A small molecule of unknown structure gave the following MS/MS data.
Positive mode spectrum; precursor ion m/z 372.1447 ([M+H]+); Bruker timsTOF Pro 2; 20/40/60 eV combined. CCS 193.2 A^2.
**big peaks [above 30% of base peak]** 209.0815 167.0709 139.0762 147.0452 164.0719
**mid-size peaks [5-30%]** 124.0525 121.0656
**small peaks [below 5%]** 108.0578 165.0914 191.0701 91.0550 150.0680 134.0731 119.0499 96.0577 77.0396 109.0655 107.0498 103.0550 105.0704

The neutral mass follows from [M+H]+ as 372.1447 - 1.0073 = 371.1374 Da.
Candidates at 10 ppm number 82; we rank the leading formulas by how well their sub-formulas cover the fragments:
C13H21N7O4S -0.4 ppm, 100%
C20H21NO6 +1.4 ppm, 100%
C17H22FNO7 -1.6 ppm, 100%
C15H22ClN5O4 +3.7 ppm, 100%
Parsimony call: C20H21NO6 (+1.4 ppm, RDBE 11) beats C13H21N7O4S, which covers the fragments equally but needs more heteroatom kinds.
Fragments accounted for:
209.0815 C11H13O4+, loss of C9H9NO2
167.0709 C9H11O3+, loss of C11H11NO3
164.0719 C9H10NO2+, loss of C11H12O4
147.0452 C9H7O2+, loss of C11H15NO4
139.0762 C8H11O2+, loss of C12H11NO4
Bond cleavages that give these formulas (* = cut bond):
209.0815 *C(CC(=O)O)c1ccc(OC)c(OC)c1
164.0719 *NC(=O)c1ccc2c(c1)CCO2
147.0452 *C(=O)c1ccc2c(c1)CCO2
139.0762 *c1ccc(OC)c(OC)c1
All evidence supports C20H21NO6 with the connectivity COc1ccc(C(CC(=O)O)NC(=O)c2ccc3c(c2)CCO3)cc1OC.
